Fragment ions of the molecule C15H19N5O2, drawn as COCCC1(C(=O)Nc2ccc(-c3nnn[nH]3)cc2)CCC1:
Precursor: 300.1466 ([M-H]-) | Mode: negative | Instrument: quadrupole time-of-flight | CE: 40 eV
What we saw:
103.0425:29 116.0505:80 124.0763:62 156.1025:58 157.0536:19 184.0762:100 216.1030:60 244.1343:50
